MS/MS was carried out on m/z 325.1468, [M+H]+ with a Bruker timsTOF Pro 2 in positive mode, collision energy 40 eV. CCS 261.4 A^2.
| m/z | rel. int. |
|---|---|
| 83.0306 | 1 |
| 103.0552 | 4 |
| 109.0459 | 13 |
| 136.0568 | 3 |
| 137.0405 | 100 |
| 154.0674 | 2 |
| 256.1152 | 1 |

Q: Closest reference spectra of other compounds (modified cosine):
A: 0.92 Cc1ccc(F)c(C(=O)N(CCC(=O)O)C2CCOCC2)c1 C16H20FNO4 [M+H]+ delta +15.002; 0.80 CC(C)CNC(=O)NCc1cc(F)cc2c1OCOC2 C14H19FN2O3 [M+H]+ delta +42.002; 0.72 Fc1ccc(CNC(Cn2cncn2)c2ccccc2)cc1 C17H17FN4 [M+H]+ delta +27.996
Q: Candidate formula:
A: C18H17FN4O
Q: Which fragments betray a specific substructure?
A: 109.0459 = fluorobenzyl
Q: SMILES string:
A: Cc1ccc(C(=O)NC(Cn2cncn2)c2ccccc2)cc1F
